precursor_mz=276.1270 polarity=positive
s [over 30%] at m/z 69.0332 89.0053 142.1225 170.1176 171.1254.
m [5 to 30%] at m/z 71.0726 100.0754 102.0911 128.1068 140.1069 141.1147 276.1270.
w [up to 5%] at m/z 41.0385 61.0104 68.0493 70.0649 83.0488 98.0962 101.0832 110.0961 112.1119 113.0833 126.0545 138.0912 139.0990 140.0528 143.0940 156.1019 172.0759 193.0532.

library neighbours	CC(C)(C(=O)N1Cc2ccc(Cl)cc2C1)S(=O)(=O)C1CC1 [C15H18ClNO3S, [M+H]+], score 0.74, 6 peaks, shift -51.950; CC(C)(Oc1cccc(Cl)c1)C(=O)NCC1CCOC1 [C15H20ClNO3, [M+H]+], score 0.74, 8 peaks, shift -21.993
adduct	[M+H]+
formula	C12H21NO4S
fragments	171.1254 C9H17NO2+; 170.1176 C9H16NO2+; 142.1225 C8H16NO+
groups	amide, sulfone, methoxy, pyrrolidine
smiles	COC1CCN(C(=O)C(C)(C)S(=O)(=O)C2CC2)C1
instrument	Orbitrap ID-X
collision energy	30% (normalized)
